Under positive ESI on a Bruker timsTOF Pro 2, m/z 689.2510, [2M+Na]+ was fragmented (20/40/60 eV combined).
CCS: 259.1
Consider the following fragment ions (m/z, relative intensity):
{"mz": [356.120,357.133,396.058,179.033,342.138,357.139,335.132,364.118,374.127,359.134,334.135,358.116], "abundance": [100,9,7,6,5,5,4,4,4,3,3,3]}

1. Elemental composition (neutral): C17H20FN3OS
2. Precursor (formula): C34H40F2N6NaO2S2+
